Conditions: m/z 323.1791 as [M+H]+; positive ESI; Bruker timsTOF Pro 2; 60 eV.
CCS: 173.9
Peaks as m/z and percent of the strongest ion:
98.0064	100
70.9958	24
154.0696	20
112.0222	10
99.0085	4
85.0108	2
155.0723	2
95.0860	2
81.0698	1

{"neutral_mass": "322.1715", "precursor_ion": "C17H27N2O2S+", "fragments": "154.0696 C8H12NS+; 98.0064 C4H4NS+", "formula": "C17H26N2O2S", "rdbe": "6", "groups": "carboxylic acid; tertiary amine; pyrrolidine; thiazole", "smiles": "CC(C)(C)c1nc(CN2C(C(=O)O)CC3CCCCC32)cs1"}
